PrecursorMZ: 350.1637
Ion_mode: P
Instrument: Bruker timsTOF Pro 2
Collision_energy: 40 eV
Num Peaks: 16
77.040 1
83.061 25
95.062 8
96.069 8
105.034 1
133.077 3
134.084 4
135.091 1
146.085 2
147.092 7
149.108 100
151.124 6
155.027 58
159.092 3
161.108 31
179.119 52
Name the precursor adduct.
[M+H]+
Formula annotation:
C18H24ClN3O2
Proposed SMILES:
COc1ccc(CNC(c2nccn2C)C2CCOCC2)cc1Cl
